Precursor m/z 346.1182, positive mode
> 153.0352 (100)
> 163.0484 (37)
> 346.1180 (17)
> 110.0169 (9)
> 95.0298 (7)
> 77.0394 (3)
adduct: [M+H]+
formula: C15H15F4N3O2
smiles: COc1ccc(C(=O)N(C)Cc2nccn2CC(F)(F)F)c(F)c1
name: 2-fluoro-4-methoxy-N-methyl-N-{[1-(2,2,2-trifluoroethyl)-1H-imidazol-2-yl]methyl}benzamide
instrument: Bruker timsTOF Pro 2
collision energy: 20/40/60 eV combined
ccs: 173.7
